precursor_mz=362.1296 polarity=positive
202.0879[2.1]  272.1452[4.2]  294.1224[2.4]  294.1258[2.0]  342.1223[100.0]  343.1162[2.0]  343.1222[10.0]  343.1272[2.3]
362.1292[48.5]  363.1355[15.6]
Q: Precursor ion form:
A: [M+Na]+
Q: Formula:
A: C16H19F2N3O3
Q: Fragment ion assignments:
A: 342.1223 C16H18FN3NaO3+
Q: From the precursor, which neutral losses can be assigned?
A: FH (hydrogen fluoride) to 342.1223
Q: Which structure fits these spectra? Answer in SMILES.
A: COc1c(C(=O)N(C)Cc2cccc(OC(F)F)c2)c(C)nn1C
Q: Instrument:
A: Bruker timsTOF Pro 2
Q: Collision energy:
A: 20 eV
Q: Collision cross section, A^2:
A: 176.1
